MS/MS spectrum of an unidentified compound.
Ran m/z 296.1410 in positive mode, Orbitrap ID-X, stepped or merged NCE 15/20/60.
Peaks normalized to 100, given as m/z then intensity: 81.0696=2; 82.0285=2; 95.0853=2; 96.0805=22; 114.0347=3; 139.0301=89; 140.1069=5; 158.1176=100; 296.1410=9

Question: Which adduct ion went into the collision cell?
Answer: [M+H]+
Question: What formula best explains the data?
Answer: C14H18FN3O3
Question: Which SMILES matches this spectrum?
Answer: O=C(O)CCC1CCCN(C(=O)Nc2cncc(F)c2)C1
